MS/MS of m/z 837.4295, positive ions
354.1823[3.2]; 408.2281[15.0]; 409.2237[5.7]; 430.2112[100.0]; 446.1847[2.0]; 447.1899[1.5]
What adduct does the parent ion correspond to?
[2M+Na]+
Exact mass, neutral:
407.2209
Formula:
C24H29N3O3
Ion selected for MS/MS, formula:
C48H58N6NaO6+
Molecular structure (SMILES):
O=C(NCC(=O)N1CCC(Cc2ccccc2)CC1)c1ccnc(OC2CCC2)c1
Instrument:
Bruker timsTOF Pro 2
Which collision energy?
40 eV
Collision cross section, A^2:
287.6
